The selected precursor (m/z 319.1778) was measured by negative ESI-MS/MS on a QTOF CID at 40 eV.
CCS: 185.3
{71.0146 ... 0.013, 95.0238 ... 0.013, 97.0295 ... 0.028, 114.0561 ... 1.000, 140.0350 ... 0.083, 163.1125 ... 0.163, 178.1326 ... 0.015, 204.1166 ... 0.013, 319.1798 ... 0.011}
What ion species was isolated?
[M-H]-
Possible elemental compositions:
C16H24N4O3 (+0.7 ppm), C16H32O2S2 (+2.2 ppm), C16H27ClF2N2 (+6.2 ppm); 19 CHNOPSFCl formulas within 10 ppm
From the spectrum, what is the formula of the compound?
C16H24N4O3
Annotate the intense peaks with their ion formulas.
140.0350 C6H6NO3-; 114.0561 C5H8NO2-
Proposed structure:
Cn1cc(NC(=O)NC2CC(C(=O)O)C2)c(C2CCCCC2)n1
